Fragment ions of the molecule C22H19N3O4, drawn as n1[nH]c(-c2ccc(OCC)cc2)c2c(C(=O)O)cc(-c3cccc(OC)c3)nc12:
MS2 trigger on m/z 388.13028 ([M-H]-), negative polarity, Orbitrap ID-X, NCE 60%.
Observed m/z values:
118.02917;0.144, 143.02428;0.377, 154.05283;0.328, 182.04761;0.859, 197.07109;0.381, 208.05058;1.000, 271.06360;0.204, 272.07352;0.139, 299.06918;0.410, 300.07675;0.699, 314.09250;0.830, 315.10049;0.596
